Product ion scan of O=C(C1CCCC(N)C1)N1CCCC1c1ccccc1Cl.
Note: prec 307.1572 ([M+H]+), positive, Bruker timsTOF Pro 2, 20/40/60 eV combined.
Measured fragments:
# above 30% of base peak
130.0785 [C10H10+] 165.0475 [C10H10Cl+] 182.0740 [C10H13ClN+] 307.1578 [C17H24ClN2O+]
# 5-30%
81.0706 [C6H9+] 115.0553 [C9H7+] 125.0161 [C7H6Cl+] 126.0924 [C7H12NO+] 128.0634 [C10H8+] 129.0709 [C10H9+] 290.1316 [C17H21ClNO+]
# below 5%
79.0547 [C6H7+] 83.0860 [C6H11+] 98.0970 [C6H12N+]
CCS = 171.3
